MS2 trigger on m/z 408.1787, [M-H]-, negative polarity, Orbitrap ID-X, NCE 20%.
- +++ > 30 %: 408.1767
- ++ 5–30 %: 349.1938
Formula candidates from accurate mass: C20H31N3O2S2 (+0.5 ppm), C25H25F2NO2 (+1.6 ppm), C18H33FNO4PS (+1.9 ppm); 51 CHNOPSFCl formulas within 5 ppm. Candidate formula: C20H31N3O2S2. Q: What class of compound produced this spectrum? Benzenoids > Benzene and substituted derivatives > Benzenesulfonamides. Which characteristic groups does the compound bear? sulfonamide; benzene ring; long alkyl chain. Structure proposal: CCCCCCCCCCCCc1ccc(S(=O)(=O)Nc2nncs2)cc1.
